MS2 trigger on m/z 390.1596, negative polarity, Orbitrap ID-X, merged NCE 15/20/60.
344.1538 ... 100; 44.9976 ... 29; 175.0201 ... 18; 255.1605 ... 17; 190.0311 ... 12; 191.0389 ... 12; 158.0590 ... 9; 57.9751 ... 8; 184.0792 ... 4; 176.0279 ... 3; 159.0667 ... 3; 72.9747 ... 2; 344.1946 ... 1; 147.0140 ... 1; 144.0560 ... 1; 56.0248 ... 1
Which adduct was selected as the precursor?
[M+HCOO]-
Candidate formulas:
C14H21F2N5O3 (+0.4 ppm), C17H23N5OS (-2.7 ppm), C11H22F3N5O4 (-2.9 ppm); 23 CHNOPSFCl formulas within 5 ppm
What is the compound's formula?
C17H23N5OS
functional_groups:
amide, thioether, benzene ring
Write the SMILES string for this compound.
c1ccccc1-c1nnc(SCC(=O)NC2CCCCC2C)n1N
